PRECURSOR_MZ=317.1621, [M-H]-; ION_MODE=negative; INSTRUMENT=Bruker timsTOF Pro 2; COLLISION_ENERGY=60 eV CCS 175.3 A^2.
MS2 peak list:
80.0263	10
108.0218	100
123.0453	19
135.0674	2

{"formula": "C16H22N4O3", "groups": "methoxy; tertiary amine; benzene ring; pyrrolidine", "smiles": "C1C(c2c[nH]nn2)C(OC)CN1CCOc1cccc(OC)c1", "name": "4-[(3S,4S)-4-methoxy-1-[2-(3-methoxyphenoxy)ethyl]pyrrolidin-3-yl]-1H-1,2,3-triazole"}
